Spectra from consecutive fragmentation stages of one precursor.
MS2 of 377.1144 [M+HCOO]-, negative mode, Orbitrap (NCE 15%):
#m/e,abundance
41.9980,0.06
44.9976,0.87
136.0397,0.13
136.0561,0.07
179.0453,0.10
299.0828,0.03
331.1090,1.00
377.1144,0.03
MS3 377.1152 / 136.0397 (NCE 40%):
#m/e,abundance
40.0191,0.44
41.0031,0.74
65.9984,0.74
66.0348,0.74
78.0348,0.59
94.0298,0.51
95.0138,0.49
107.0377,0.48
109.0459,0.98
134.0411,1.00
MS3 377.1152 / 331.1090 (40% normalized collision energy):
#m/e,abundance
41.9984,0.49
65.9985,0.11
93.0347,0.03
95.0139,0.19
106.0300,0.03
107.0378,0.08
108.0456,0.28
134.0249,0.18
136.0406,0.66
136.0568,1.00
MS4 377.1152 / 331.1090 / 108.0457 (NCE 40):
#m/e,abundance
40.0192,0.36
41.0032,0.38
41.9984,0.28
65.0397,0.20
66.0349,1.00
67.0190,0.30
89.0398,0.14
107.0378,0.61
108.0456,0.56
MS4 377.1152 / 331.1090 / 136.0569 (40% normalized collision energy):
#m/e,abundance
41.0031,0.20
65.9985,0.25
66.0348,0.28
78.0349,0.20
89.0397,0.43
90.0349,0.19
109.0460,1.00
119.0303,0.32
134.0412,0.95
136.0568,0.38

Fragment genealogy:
C18H18FN2O6-, minus C11H12FNO4 gives C7H6NO2-
C18H18FN2O6-, minus CH2O2 gives C17H16FN2O4-, minus C11H10FNO3 gives C6H6NO-
C18H18FN2O6-, minus CH2O2 gives C17H16FN2O4-, minus C9H9NO4 gives C8H7FN-
1. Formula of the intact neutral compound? C17H17FN2O4
2. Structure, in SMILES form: COC(CNC(=O)Nc1ccc2c(c1)OCO2)c1cccc(F)c1
